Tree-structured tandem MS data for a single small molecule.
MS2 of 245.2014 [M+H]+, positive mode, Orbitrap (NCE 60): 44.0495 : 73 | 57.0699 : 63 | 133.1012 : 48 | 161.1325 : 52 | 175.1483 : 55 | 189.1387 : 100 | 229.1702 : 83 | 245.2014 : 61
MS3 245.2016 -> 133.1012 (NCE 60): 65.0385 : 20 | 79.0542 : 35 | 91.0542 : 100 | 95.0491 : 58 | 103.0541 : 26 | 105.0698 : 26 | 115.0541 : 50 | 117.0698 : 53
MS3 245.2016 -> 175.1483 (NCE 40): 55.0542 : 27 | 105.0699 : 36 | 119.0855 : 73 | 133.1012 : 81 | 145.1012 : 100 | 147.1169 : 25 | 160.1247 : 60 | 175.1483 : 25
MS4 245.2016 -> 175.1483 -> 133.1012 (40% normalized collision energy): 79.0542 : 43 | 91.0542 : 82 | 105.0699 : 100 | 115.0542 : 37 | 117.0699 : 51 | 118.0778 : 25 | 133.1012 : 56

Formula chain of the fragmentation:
C16H25N2+ -(C3H6N2)-> C13H19+ -(C3H6)-> C10H13+
{"formula": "C16H24N2", "smiles": "Cc1cc(C(C)(C)C)cc(C)c1CC1=NCCN1", "name": "xylometazoline"}
